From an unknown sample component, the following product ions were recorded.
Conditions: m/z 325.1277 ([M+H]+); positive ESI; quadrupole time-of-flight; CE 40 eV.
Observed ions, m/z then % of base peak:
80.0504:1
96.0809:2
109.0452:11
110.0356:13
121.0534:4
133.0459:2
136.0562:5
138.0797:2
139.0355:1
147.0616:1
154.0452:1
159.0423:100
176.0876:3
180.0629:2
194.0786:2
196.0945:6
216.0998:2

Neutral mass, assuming [M+H]+: 325.1277 - 1.0073 = 324.1204 Da.
formula_candidates=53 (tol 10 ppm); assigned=C15H15F3N4O; error=+1.9 ppm; rdbe=9
Annotated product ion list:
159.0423 C8H6F3+, loss of C7H10N4O
110.0356 C4H4N3O+, loss of C11H12F3N
109.0452 C7H6F+, loss of C8H10F2N4O
Substructures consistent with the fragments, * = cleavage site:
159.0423 *Cc1ccccc1C(F)(F)F
110.0356 *C(=O)c1n[nH]nc1C
Confirmed: Cc1n[nH]nc1C(=O)N(Cc1ccccc1C(F)(F)F)C1CC1 (C15H15F3N4O).
